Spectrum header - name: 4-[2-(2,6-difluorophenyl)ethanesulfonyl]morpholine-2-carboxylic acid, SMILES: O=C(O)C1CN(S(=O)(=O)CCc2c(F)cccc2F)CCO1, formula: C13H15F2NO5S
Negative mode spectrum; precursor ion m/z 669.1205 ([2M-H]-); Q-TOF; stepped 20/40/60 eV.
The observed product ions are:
75.9848=0.02 "CH2NOS-"; 130.0505=0.34; 150.0228=0.22 "C4H8NO3S-"; 334.0567=1.00 "C13H14F2NO5S-"
CCS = 239.8
